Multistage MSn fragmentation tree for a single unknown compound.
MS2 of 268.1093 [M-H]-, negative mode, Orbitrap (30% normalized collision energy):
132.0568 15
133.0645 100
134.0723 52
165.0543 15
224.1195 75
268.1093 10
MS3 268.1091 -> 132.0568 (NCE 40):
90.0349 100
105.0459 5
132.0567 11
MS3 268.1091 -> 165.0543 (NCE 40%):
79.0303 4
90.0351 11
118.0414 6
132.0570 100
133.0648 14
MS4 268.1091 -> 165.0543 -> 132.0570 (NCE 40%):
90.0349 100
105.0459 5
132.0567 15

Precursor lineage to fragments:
C15H14N3O2- -(C8H8O2)-> C7H6N3-
Formula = C15H15N3O2
Smiles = O=C(O)c1cccc(CNc2ncnc3c2CCC3)c1
